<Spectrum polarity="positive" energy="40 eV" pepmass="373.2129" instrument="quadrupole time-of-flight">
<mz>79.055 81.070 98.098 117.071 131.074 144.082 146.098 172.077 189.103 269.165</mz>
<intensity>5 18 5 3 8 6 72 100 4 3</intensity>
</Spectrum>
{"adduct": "[M+H]+", "formula": "C21H28N2O4", "smiles": "CCOC(=O)COC1CCC(NC(=O)c2cc3c(C)c(C)ccc3[nH]2)CC1"}
